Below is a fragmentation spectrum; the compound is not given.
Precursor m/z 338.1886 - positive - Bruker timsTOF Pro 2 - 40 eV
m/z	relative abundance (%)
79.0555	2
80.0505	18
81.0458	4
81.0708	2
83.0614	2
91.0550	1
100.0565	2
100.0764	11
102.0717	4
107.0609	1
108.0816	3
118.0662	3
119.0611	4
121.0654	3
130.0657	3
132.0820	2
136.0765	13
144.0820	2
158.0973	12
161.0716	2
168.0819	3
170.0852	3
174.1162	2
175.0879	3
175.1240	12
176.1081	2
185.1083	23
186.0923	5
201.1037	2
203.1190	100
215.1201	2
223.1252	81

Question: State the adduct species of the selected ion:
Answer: [M+H]+
Question: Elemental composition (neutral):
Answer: C17H24FN3O3
Question: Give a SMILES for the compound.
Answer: O=C(C1CC(F)CN1Cc1noc2c1CCCC2)N1CCOCC1
Question: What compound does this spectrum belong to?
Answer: 3-{[(2S,4R)-4-fluoro-2-(morpholine-4-carbonyl)pyrrolidin-1-yl]methyl}-4,5,6,7-tetrahydro-1,2-benzoxazole
